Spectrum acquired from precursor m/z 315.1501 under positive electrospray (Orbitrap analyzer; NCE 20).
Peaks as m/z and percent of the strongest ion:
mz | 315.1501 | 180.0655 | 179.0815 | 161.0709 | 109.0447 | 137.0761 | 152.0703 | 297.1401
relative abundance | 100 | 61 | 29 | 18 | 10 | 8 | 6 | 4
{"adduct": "[M+H]+", "neutral_mass": "314.1431", "precursor_ion": "C18H20FN2O2+", "diagnostic_ions": "109.0447 = fluorobenzyl", "formula": "C18H19FN2O2", "rdbe": "10", "groups": "amide, benzene ring, pyridine, aryl fluoride", "smiles": "C(C)(Cc1ccccc1F)NC(=O)c1cc2c(cn1)OCCC2"}
